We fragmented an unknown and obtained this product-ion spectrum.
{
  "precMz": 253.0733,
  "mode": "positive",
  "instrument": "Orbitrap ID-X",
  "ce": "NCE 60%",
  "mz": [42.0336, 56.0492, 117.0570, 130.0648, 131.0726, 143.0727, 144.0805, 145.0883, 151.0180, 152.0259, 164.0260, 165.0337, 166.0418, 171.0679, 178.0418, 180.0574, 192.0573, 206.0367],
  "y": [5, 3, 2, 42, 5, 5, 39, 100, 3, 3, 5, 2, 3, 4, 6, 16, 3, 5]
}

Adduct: [M+H]+
Precursor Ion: C12H14ClN2O2+
Formula: C12H13ClN2O2
Groups: secondary amine, carbamate, benzene ring, piperidine, aryl chloride
Smiles: O=C1Nc2ccc(Cl)cc2C2(CCNCC2)O1
